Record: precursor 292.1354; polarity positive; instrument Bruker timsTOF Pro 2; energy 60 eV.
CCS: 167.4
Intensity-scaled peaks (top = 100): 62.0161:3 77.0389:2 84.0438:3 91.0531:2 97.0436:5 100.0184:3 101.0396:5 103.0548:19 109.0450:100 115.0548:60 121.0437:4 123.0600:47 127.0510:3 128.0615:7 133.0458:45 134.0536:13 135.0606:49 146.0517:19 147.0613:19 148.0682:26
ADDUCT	[M+H]+
NEUTRAL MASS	291.1271
PRECURSOR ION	C16H19FNO3+
DIAGNOSTIC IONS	109.0450 = fluorobenzyl
FORMULA	C16H18FNO3
SMILES	CC1CCc2c(F)cccc2C1NC(=O)C1CC1C(=O)O
